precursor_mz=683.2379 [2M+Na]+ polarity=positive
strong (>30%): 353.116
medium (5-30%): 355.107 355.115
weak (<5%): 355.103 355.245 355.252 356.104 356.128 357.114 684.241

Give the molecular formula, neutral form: C17H19ClN4O. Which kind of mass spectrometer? Bruker timsTOF Pro 2. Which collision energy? 20 eV. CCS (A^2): 277.1.
